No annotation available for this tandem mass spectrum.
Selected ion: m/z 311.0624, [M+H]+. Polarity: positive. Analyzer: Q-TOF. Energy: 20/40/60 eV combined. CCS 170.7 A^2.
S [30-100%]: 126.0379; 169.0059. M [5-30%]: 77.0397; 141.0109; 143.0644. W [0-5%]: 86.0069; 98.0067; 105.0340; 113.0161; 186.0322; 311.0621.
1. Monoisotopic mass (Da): 310.0543
2. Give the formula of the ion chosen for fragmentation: C14H16ClN2O2S+
3. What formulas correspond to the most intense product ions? 143.0644 C6H11N2S+, 141.0109 C7H6ClO+, 126.0379 C6H8NS+, 105.0340 C7H5O+, 77.0397 C6H5+
4. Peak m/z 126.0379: C6H8NS+
5. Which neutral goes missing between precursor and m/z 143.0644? C8H5ClO2
6. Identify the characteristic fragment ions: 105.0340 = benzoyl; 77.0397 = phenyl
7. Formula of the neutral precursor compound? C14H15ClN2O2S
8. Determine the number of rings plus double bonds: 8
9. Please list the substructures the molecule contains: amide, phenol, benzene ring, thiazole, aryl chloride
10. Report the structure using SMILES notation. Cc1cc(O)c(Cl)cc1C(=O)NC(C)(C)c1nccs1
